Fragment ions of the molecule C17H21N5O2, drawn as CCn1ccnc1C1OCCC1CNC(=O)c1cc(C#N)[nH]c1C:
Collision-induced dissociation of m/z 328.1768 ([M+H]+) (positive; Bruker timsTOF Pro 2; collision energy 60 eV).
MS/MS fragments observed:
- strong (> 30 %): 121.076 133.040
- medium (5–30 %): 78.035 81.045 82.053 105.045 106.053 109.076 119.061 135.092 136.100 137.108 147.092 148.100 149.107 167.119
CCS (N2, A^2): 184.4
